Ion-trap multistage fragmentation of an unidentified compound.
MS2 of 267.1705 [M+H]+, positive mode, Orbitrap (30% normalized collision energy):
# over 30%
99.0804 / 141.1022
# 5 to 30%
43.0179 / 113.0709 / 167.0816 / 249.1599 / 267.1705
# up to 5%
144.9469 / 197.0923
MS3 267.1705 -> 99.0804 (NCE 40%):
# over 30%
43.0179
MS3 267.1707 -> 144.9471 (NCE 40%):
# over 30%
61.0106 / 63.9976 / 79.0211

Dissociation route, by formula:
C14H23N2O3+ -(C8H12N2O2)-> C6H11O+
Predicted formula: C14H22N2O3. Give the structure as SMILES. CC1CC(C)C(C(=O)N2CCC3(CNC(=O)C3)C2)O1.
